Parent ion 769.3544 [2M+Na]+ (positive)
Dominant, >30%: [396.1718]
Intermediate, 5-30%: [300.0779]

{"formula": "C20H27N3O2S", "precursor_ion": "C40H54N6NaO4S2+", "fragments": "396.1718 C20H27N3NaO2S+, 300.0779 C13H15N3NaO2S+", "smiles": "CCc1nc(CC(=O)NCc2ccnc(OC3CCC(C)CC3)c2)cs1", "instrument": "Bruker timsTOF Pro 2", "collision_energy": "60 eV", "ccs": "280.5"}
